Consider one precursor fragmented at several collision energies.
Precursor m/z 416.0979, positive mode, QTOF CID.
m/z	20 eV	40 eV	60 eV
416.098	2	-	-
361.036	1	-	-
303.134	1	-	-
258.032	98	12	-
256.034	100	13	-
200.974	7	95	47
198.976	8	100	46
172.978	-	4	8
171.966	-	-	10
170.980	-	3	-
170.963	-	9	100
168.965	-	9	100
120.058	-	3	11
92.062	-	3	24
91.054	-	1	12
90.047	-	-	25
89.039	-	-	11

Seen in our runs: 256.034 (C11H15BrNO+) tops the low-energy scan, 168.965 (C7H6Br+) tops the high-energy scan.
Which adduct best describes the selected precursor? [M+H]+
List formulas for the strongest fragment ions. 256.034 C11H15BrNO+, 198.976 C8H8BrO+, 168.965 C7H6Br+, 120.058 C6H6N3+, 92.062 C7H8+, 91.054 C7H7+, 90.047 C7H6+, 89.039 C7H5+
Chemical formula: C20H22BrN3O2
Structure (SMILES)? Brc1ccc(OC)c(CN(C)C(C)c2nnc(-c3ccc(C)cc3)o2)c1
Name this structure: [(5-bromo-2-methoxyphenyl)methyl](methyl){1-[5-(4-methylphenyl)-1,3,4-oxadiazol-2-yl]ethyl}amine
